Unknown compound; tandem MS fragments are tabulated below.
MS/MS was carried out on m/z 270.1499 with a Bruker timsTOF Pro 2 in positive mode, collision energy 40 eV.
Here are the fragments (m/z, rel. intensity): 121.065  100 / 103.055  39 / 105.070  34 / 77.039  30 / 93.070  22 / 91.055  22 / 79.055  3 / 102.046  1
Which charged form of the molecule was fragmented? [M+H]+
Give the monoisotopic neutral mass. 269.1416
Is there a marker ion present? 91.055 = benzyl/tropylium; 77.039 = phenyl
Which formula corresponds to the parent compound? C17H19NO2
Which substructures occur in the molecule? amide; phenol; benzene ring
2D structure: Cc1ccc(CC(=O)NCCc2ccc(O)cc2)cc1
